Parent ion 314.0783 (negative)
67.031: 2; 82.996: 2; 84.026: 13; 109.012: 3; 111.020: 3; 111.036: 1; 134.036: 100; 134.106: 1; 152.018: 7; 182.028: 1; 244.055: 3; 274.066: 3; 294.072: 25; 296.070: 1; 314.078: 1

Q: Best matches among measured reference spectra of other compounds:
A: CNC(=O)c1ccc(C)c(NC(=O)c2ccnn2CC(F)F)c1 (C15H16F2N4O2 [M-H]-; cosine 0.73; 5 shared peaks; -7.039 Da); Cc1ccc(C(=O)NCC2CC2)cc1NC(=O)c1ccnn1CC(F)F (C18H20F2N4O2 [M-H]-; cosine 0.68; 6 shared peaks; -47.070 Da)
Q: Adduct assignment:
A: [M-H]-
Q: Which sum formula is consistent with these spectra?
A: C13H15F2N3O2S
Q: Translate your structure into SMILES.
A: O=C(NC(CCO)c1cccs1)c1ccnn1CC(F)F
Q: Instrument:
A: Bruker timsTOF Pro 2
Q: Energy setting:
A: stepped 20/40/60 eV
Q: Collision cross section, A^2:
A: 166.3
